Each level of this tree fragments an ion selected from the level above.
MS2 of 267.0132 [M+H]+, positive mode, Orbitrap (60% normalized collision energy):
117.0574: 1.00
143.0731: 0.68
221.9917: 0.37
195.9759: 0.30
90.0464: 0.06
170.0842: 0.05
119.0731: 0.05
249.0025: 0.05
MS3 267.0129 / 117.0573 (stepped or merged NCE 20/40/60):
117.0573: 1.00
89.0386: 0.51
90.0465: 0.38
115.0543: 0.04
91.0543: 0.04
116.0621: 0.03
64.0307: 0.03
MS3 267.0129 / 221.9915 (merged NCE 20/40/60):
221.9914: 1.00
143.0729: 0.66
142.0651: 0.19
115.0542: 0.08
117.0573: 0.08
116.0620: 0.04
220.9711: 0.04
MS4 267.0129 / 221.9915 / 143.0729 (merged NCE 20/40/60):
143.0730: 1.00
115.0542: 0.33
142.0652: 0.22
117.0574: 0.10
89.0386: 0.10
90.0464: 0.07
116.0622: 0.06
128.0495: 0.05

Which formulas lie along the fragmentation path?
C11H12BrN2O+, minus C3H5BrNO gives C8H7N+
C11H12BrN2O+, minus CH3NO gives C10H9BrN+, minus Br gives C10H9N+
What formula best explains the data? C11H11BrN2O
Top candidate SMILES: c12ccc(Br)cc1NC(=O)C(C)N=C2C
